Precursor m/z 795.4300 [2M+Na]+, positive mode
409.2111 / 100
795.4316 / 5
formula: C22H30N2O4
rdbe: 9
instrument: Bruker timsTOF Pro 2
collision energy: 20/40/60 eV combined
ccs: 274.7
